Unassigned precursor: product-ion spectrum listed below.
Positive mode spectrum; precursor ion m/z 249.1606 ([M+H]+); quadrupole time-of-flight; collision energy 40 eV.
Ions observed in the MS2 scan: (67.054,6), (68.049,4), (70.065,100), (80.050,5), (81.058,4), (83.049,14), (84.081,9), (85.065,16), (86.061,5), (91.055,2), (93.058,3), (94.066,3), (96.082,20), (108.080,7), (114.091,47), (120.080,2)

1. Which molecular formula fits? C14H20N2O2
2. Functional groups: amide, secondary amine, benzene ring
3. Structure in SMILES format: Cc1ccccc1NC(=O)CNCC1CCCO1
